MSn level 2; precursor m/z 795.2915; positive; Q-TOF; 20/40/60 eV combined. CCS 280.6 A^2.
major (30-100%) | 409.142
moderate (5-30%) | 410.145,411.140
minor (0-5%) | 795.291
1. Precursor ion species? [2M+Na]+
2. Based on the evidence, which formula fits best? C20H23ClN4O2
3. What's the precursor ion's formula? C40H46Cl2N8NaO4+
